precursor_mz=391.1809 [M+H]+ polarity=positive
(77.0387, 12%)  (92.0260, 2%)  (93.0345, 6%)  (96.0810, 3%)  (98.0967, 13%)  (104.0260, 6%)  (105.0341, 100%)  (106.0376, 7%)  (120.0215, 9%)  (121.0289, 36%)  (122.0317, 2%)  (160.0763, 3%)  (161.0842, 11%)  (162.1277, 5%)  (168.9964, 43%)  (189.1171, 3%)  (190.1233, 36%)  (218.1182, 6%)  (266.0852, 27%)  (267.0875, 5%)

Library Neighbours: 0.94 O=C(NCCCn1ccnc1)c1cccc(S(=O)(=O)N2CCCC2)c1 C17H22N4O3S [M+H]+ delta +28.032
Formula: C19H26N4O3S
Fragments: 266.0852 C13H16NO3S+, 168.9964 C7H5O3S+, 160.0763 C10H10NO+, 105.0341 C7H5O+, 98.0967 C6H12N+, 96.0810 C6H10N+, 77.0387 C6H5+
Diagnostic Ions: 105.0341 = benzoyl; 77.0387 = phenyl
Smiles: O=C(NCCCn1ccnc1)c1cccc(S(=O)(=O)N2CCCCCC2)c1
Instrument: Bruker timsTOF Pro 2
Collision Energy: 60 eV
Ccs: 189.0
